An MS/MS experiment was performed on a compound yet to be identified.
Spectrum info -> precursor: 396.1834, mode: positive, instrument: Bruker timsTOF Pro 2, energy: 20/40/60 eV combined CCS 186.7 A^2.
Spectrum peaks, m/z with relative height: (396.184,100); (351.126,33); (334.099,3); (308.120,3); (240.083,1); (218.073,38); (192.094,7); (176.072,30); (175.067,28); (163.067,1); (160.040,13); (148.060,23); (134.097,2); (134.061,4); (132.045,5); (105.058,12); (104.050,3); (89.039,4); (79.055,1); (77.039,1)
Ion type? [M+H]+. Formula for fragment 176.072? C10H10NO2+. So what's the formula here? C21H22FN5O2. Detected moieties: amide, urea, benzene ring, imidazole, aryl fluoride. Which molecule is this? 4-{[({[3-fluoro-4-(1H-imidazol-1-yl)phenyl]methyl}carbamoyl)amino]methyl}-N,N-dimethylbenzamide. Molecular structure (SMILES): CN(C)C(=O)c1ccc(CNC(=O)NCc2ccc(-n3ccnc3)c(F)c2)cc1.
